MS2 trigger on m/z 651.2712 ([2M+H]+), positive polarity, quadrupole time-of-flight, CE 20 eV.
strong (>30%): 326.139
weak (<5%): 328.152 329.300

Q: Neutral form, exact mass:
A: 325.1314
Q: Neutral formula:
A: C19H19NO4
